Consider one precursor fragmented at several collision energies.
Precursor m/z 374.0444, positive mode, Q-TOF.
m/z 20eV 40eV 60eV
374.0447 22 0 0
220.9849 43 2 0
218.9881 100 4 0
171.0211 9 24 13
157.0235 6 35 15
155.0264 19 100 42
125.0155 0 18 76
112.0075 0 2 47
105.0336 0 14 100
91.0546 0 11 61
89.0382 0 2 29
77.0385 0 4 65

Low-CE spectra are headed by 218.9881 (C8H8ClO3S+); high-CE spectra are headed by 105.0336 (C7H5O+).
{"adduct": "[M+H]+", "fragments": "218.9881 C8H8ClO3S+, 155.0264 C8H8ClO+, 125.0155 C7H6Cl+, 105.0336 C7H5O+, 91.0546 C7H7+, 89.0382 C7H5+, 77.0385 C6H5+", "formula": "C13H15ClF3NO4S", "smiles": "COc1cc(C)c(S(=O)(=O)N2CCC(O)(C(F)(F)F)C2)cc1Cl"}
